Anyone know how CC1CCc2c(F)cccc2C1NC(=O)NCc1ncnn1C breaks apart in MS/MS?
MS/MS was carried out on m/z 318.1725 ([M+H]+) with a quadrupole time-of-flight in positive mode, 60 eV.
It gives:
big peaks, over 30%: 135.061, 109.045, 96.056, 84.056. mid-size peaks, 5 to 30%: 148.068, 133.045, 123.061, 115.055.
CCS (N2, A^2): 176.2
